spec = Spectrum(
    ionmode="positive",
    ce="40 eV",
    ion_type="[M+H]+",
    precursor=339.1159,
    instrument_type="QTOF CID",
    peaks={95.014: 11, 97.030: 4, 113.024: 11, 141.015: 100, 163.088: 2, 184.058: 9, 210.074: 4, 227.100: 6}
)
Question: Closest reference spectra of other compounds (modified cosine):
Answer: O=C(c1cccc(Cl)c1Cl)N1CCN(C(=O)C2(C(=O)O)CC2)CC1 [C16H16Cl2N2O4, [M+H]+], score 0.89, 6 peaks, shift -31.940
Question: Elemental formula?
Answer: C16H16F2N2O4
Question: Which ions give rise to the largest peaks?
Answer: 227.100 C11H13F2N2O+, 184.058 C9H8F2NO+, 141.015 C7H3F2O+
Question: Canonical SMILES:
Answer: O=C(c1c(F)cccc1F)N1CCN(C(=O)C2(C(=O)O)CC2)CC1
